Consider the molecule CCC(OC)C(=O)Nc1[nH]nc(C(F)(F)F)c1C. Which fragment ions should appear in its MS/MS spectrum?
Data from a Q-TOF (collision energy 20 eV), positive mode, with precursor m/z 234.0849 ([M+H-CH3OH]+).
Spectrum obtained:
dominant (> 30 %): 234.0853 [C9H11F3N3O+] / 192.0388 [C6H5F3N3O+] / 166.0587 [C5H7F3N3+]. intermediate (5–30 %): 216.0743 [C9H9F3N3+] / 192.0750 [C7H9F3N3+] / 172.0321 [C6H4F2N3O+] / 69.0339 [C4H5O+]. minor (≤ 5 %): 214.0789 [C9H10F2N3O+] / 146.0543.
Collision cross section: 143.3
